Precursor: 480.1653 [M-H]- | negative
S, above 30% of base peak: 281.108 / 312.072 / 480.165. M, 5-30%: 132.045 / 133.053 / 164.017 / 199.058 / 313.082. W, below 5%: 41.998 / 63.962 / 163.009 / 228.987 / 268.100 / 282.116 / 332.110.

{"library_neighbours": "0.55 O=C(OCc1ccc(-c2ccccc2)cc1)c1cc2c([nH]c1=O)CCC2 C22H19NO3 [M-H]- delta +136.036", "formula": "C27H31NO3S2", "smiles": "CCCCCCS(=O)(=O)NC(=O)c1ccc(CSCc2ccc(-c3ccccc3)cc2)cc1", "instrument": "Orbitrap ID-X", "collision_energy": "stepped or merged NCE 20/45/60"}
